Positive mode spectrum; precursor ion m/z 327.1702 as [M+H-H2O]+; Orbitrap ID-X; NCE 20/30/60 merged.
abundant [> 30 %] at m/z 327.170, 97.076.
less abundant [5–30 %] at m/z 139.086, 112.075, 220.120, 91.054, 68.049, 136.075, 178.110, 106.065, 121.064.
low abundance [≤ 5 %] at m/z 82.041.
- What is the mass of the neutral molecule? 344.1736
- Which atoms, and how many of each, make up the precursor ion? C19H23N2O3+
- Peak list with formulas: 220.120 C12H16N2O2+; 178.110 C10H14N2O+; 139.086 C7H11N2O+; 136.075 C8H10NO+; 112.075 C6H10NO+; 97.076 C5H9N2+; 91.054 C7H7+; 68.049 C4H6N+
- Identify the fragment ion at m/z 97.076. C5H9N2+
- Which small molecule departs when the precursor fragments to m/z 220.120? C7H7O
- Composition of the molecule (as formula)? C19H24N2O4
- Count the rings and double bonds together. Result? 9
- Substructures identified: amide; alcohol; tertiary amine; benzene ring; piperazine; furan
- SMILES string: C1CN(CC(O)c2ccco2)CCN1C(=O)COc1ccccc1C
